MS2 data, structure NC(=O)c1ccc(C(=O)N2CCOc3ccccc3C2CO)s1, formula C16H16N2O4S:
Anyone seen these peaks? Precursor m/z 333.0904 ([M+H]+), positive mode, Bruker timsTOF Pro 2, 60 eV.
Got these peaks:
(110.991,999)[C5H3OS+] (153.996,330)[C6H4NO2S+] (82.996,142)[C4H3S+]
